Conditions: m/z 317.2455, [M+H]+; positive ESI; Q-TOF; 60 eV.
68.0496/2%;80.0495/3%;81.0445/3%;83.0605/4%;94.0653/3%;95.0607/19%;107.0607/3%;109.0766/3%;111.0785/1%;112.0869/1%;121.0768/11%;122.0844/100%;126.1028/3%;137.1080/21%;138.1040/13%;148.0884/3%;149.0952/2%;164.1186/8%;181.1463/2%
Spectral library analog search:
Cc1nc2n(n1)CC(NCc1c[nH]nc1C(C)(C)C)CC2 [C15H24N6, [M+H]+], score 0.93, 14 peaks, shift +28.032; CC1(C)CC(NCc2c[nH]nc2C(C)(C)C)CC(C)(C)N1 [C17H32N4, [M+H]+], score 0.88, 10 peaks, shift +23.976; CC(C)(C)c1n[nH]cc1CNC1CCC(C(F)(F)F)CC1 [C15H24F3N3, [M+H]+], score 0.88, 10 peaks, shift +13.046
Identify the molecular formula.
C17H28N6
Can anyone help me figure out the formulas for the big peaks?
137.1080 C8H13N2+, 122.0844 C7H10N2+, 95.0607 C5H7N2+
Proposed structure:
CC(C)c1nc2n(n1)CC(NCc1c[nH]nc1C(C)(C)C)CC2
